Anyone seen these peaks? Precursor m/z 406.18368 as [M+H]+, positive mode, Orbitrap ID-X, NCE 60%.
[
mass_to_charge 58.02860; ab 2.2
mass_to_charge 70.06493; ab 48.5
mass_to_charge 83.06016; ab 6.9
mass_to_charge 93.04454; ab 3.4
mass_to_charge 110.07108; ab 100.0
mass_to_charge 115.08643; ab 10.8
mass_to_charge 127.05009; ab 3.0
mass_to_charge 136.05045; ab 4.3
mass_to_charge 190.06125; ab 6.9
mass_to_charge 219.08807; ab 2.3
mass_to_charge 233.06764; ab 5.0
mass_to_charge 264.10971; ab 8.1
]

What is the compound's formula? C17H23N7O5
What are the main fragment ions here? 264.10971 C11H14N5O3+, 233.06764 C10H9N4O3+, 190.06125 C9H8N3O2+, 136.05045 C6H6N3O+, 115.08643 C5H11N2O+, 110.07108 C5H8N3+, 83.06016 C4H7N2+, 70.06493 C4H8N+
Signature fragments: 110.07108 = histidine immonium, 70.06493 = pyrrolinium (proline/pyrrolidine immonium)
Structure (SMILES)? CN1C(=O)CC(C(=O)NC(Cc2cnc[nH]2)C(=O)N2CCCC2C(N)=O)NC1=O
Molecule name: Taltirelin
